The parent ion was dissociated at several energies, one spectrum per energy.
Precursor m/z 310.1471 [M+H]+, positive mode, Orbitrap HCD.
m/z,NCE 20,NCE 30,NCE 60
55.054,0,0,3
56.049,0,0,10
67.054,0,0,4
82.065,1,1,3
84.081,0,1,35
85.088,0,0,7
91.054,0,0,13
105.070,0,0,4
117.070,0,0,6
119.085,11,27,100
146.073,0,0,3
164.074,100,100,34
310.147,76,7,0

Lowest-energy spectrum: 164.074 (C6H14NO2S+) on top. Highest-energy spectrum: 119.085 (C9H11+) on top.
Q: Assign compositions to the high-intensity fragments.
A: 164.074 C6H14NO2S+; 119.085 C9H11+; 91.054 C7H7+; 84.081 C5H10N+
Q: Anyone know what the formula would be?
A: C16H23NO3S
Q: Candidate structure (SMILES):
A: CCc1cccc(CC(=O)N2CCC(CS(C)(=O)=O)C2)c1
